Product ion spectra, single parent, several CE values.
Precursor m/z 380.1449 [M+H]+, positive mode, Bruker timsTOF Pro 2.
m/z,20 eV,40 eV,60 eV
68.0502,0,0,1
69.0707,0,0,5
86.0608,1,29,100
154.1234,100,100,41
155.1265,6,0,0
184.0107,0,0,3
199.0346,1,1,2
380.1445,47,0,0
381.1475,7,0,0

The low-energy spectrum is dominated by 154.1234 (C9H16NO+), the high-energy spectrum by 86.0608 (C4H8NO+).
{"formula": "C18H22FN3O3S", "smiles": "COc1cc(F)cc2sc(NC(=O)C3COCCN3C3CCCC3)nc12"}
